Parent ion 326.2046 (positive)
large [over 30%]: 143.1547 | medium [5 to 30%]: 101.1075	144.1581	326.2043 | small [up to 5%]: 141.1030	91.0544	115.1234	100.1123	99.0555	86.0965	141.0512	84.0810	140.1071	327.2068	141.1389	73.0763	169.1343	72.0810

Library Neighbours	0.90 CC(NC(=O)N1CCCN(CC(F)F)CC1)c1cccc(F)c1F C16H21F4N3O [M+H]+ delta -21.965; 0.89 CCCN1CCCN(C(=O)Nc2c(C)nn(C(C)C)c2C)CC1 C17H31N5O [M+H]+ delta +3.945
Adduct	[M+H]+
Neutral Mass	325.1966
Formula	C17H25F2N3O
Fragments	143.1547 C8H19N2+; 141.1030 C7H13N2O+; 101.1075 C5H13N2+
Diagnostic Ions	91.0544 = benzyl/tropylium
Groups	tertiary amine, urea, benzene ring
Name	N-(2,2-difluoro-1-phenylethyl)-4-(propan-2-yl)-1,4-diazepane-1-carboxamide
Smiles	CC(C)N1CCCN(C(=O)NC(c2ccccc2)C(F)F)CC1
Instrument	Bruker timsTOF Pro 2
Collision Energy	stepped 20/40/60 eV
Ccs	175.0
